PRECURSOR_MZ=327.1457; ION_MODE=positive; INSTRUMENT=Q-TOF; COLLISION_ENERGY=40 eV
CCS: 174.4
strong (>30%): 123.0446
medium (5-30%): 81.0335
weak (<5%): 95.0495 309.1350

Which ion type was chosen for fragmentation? [M+H]+. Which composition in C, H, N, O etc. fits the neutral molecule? C17H18N4O3. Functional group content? amide; benzene ring; furan. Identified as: 2,5-dimethyl-N-{3-[2-(1H-1,2,4-triazol-1-yl)ethoxy]phenyl}furan-3-carboxamide. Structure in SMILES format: Cc1cc(C(=O)Nc2cccc(OCCn3cncn3)c2)c(C)o1.
